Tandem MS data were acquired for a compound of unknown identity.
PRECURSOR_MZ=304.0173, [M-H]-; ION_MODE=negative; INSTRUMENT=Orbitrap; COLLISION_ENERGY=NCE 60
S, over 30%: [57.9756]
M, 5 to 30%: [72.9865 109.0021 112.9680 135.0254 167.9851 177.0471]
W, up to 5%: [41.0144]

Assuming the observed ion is [M-H]-, M is 304.0173 + 1.0073 = 305.0246 Da.
At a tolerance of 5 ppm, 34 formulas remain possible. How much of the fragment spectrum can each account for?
C11H7F4N3OS -0.1 ppm, 100%
C7H13ClFN3O5S -0.9 ppm, 100%
C9H12N3O5PS +3.4 ppm, 95%
C8H8F5N3O2S -3.8 ppm, 88%
C7H14F2N3O2PS2 +4.1 ppm, 100%
Tie-break: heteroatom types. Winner C11H7F4N3OS (-0.1 ppm, RDBE 8); runner-up C7H13ClFN3O5S needs more element kinds.
Product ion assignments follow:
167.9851 C3HF3N3S-, loss of C8H5FO
135.0254 C8H4FO-, loss of C3H2F3N3S
Likely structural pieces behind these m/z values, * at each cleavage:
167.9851 *Nc1nnc(C(F)(F)F)s1
135.0254 *C(=O)Cc1ccc(F)cc1
Identified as O=C(Cc1ccc(F)cc1)Nc1nnc(C(F)(F)F)s1 (molecular formula C11H7F4N3OS).
